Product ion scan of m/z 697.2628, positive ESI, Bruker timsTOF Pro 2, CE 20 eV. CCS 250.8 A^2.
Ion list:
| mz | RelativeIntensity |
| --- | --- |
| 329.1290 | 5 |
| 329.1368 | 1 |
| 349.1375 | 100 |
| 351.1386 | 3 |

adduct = [2M+H]+
neutral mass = 348.1285
formula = C18H18F2N2O3
